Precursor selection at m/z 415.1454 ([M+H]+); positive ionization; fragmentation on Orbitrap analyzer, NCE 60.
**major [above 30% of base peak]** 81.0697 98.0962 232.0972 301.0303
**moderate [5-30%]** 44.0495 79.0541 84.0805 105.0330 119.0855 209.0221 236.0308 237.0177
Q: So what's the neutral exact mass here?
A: 414.1378
Q: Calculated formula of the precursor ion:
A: C17H21F6N2O3+
Q: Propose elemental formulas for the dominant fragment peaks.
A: 301.0303 C11H7F6O3+; 232.0972 C13H14NO3+; 105.0330 C7H5O+; 98.0962 C6H12N+; 81.0697 C6H9+
Q: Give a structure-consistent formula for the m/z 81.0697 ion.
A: C6H9+
Q: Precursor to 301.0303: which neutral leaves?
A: C6H14N2
Q: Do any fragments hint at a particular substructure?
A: 105.0330 = benzoyl, 84.0805 = tetrahydropyridinium (piperidine type)
Q: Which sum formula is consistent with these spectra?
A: C17H20F6N2O3
Q: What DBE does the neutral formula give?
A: 6
Q: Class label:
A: Benzene and substituted derivatives / Benzoic acids and derivatives
Q: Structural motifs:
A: amide, secondary amine, benzene ring, piperidine, trifluoromethyl
Q: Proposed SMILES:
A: O=C(NCC1CCCCN1)c1cc(OCC(F)(F)F)ccc1OCC(F)(F)F
Q: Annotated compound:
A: flecainide
